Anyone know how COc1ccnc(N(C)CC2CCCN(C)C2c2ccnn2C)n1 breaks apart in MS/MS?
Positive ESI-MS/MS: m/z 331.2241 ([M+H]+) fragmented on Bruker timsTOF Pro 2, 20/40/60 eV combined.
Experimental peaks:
[83.061 <59> (C4H7N2+) | 93.045 <24> (C5H5N2+) | 95.061 <29> (C5H7N2+) | 96.045 <22> | 109.040 <131> (C5H5N2O+) | 110.097 <113> (C7H12N+) | 137.059 <24> | 152.082 <1000> (C7H10N3O+) | 192.150 <43> (C11H18N3+) | 331.225 <348> (C17H27N6O+)]
CCS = 174.5
